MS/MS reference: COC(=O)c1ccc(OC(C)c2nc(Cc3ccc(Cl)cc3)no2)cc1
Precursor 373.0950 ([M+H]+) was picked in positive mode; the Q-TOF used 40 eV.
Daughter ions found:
+++ (above 30% of base peak): 125.0159 [C7H6Cl+]
++ (5-30%): 91.0547 [C7H7+]; 119.0499 [C8H7O+]; 121.0288 [C7H5O2+]; 132.0690 [C8H8N2+]; 135.0445 [C8H7O2+]; 151.0764 [C9H11O2+]; 166.0301 [C11H4NO+]; 167.0376 [C8H8ClN2+]; 179.0713 [C10H11O3+]
+ (below 5%): 147.0447 [C9H7O2+]
Collision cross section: 180.6
